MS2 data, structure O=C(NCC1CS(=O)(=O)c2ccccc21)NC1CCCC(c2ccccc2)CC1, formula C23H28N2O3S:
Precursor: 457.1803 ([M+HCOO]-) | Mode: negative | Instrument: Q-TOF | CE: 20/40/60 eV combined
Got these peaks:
m/z  relative abundance [%]
103.0550  5
132.0819  25
158.0606  3
167.0172  4
179.0180  78
196.0437  7
231.1507  13
347.2126  14
411.1753  100
457.1805  83
CCS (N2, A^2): 213.5
